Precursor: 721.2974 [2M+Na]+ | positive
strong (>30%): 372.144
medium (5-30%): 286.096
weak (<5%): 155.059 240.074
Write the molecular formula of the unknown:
C19H19N5O2
Fragmentation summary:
286.096 C16H13N3NaO+, 155.059 C8H8N2Na+
Structural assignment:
Cc1ccn2cc(C(=O)Nc3ccccc3CN3CCNC3=O)nc2c1
Which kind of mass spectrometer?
Bruker timsTOF Pro 2
Which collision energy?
60 eV
Collision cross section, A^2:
271.4
